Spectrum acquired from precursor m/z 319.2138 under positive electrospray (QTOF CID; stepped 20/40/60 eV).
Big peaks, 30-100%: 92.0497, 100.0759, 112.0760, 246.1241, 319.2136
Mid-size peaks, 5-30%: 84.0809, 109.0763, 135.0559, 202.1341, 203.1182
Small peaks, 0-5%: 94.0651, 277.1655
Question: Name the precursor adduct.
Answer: [M+H]+
Question: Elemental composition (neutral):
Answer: C17H26N4O2
Question: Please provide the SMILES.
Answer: CC(C)N(C)C(=O)N1CCC(C(=O)NCc2cccnc2)CC1
Question: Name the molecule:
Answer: N1-methyl-N1-(propan-2-yl)-N4-[(pyridin-3-yl)methyl]piperidine-1,4-dicarboxamide
